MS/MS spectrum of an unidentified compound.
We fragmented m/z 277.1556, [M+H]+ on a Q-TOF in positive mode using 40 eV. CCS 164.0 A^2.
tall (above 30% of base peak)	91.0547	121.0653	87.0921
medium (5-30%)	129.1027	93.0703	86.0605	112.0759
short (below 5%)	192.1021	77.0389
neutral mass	276.1474
precursor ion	C15H21N2O3+
fragments	129.1027 C6H13N2O+, 121.0653 C8H9O+, 93.0703 C7H9+, 91.0547 C7H7+, 87.0921 C4H11N2+
diagnostic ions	91.0547 = benzyl/tropylium
formula	C15H20N2O3
rdbe	7
groups	amide, methoxy, benzene ring, piperazine
smiles	COc1ccccc1CC(=O)N1CCN(C(C)=O)CC1
